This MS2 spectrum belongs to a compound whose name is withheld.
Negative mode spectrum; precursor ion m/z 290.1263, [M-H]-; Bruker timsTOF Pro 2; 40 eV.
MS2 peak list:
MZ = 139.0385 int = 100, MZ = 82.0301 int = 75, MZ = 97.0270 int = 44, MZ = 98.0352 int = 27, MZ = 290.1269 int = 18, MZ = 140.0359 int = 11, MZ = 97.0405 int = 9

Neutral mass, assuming [M-H]-: 290.1263 + 1.0073 = 291.1336 Da.
10 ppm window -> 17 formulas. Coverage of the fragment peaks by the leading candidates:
C13H17N5O3 +1.5 ppm, 100%
C10H18FN5O4 -2.4 ppm, 100%
C11H22N3O4P -4.2 ppm, 100%
C8H18ClN9O +4.4 ppm, 100%
Tie-break: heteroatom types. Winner C13H17N5O3 (+1.5 ppm, RDBE 8); runner-up C10H18FN5O4 needs more element kinds.
Going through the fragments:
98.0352 C3H4N3O-, loss of C10H12N2O2
97.0405 C4H5N2O-, loss of C9H11N3O2
82.0301 C4H4NO-, loss of C9H12N4O2
Fragments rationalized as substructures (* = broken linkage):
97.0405 *Nc1cc(C)on1
82.0301 *c1cc(C)on1
Identification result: 3-(5-methyl-1,2-oxazol-3-yl)-1-[(2R,3S)-2-(1-methyl-1H-pyrazol-4-yl)oxolan-3-yl]urea (C13H17N5O3) with SMILES Cc1cc(NC(=O)NC2CCOC2c2cnn(C)c2)no1.
